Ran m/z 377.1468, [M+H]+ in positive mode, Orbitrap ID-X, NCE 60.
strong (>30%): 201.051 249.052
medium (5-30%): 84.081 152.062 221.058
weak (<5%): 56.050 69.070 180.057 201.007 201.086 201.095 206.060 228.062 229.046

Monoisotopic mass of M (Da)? 376.1399
Which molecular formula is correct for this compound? C20H19F3N2O2
Which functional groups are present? amide, lactam, benzene ring, trifluoromethyl
Any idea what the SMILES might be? O=C(NC1CCCCNC1=O)c1ccccc1-c1ccc(C(F)(F)F)cc1
